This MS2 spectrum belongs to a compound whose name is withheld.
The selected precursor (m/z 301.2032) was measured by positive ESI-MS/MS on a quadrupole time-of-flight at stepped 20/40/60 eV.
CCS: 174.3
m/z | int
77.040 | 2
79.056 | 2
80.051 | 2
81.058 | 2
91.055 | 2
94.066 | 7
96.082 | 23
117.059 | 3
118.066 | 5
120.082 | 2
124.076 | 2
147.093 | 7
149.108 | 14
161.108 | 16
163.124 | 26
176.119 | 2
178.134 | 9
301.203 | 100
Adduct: [M+H]+
Neutral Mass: 300.1950
Precursor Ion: C17H25N4O+
Fragments: 163.124 C10H15N2+; 161.108 C10H13N2+; 96.082 C6H10N+
Formula: C17H24N4O
Rdbe: 8
Groups: amide, secondary amine, aniline nitrogen, pyridine, pyrrolidine
Name: rac-7-[(1R,5R)-3-azabicyclo[3.2.0]heptane-1-carbonyl]-N,N-dimethyl-5,6,7,8-tetrahydro-2,7-naphthyridin-1-amine
Smiles: CN(C)c1nccc2c1CN(C(=O)C13CCC1CNC3)CC2
